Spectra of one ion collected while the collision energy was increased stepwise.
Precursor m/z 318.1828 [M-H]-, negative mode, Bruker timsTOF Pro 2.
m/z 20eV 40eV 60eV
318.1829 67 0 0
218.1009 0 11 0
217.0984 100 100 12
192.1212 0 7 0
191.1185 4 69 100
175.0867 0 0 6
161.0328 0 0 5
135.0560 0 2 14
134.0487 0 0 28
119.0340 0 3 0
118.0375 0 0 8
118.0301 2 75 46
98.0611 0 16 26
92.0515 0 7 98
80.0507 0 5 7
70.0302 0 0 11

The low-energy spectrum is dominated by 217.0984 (C12H13N2O2-), the high-energy spectrum by 191.1185 (C11H15N2O-).
- Write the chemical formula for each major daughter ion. 217.0984 C12H13N2O2-; 191.1185 C11H15N2O-; 135.0560 C7H7N2O-; 134.0487 C7H6N2O-; 118.0301 C7H4NO-; 98.0611 C5H8NO-; 92.0515 C6H6N-; 70.0302 C3H4NO-
- Formula: C17H25N3O3
- Structural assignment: CC(C)(C)NC(=O)c1cccc(NC(=O)N2CCCC(O)C2)c1
